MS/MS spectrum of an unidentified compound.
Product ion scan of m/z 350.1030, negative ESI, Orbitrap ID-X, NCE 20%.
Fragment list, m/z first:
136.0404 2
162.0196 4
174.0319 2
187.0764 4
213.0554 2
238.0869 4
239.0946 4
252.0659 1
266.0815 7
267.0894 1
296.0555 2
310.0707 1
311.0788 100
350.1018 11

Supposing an [M-H]- ion, M works out to 350.1030 + 1.0073 = 351.1103 Da.
Candidates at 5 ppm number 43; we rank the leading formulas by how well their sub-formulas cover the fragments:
C10H15F2N7O5 0.0 ppm, 100%
C20H17NO5 -1.1 ppm, 100%
C14H18N5O4P +1.8 ppm, 100%
C13H17N7O3S -3.1 ppm, 100%
C13H14FN7O4 +3.3 ppm, 100%
Equal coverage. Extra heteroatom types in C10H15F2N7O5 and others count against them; C20H17NO5 stands (-1.1 ppm, RDBE 13).
The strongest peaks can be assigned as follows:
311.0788 C17H13NO5-, loss of C3H3
266.0815 C16H12NO3-, loss of C4H4O2
239.0946 C15H13NO2-, loss of C5H3O3
238.0869 C15H12NO2-, loss of C5H4O3
187.0764 C12H11O2-, loss of C8H5NO3
162.0196 C8H4NO3-, loss of C12H12O2
Pretty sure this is C#CCOc1ccc(C=CC(=O)Nc2ccccc2C(=O)O)cc1OC - formula checks out as C20H17NO5.
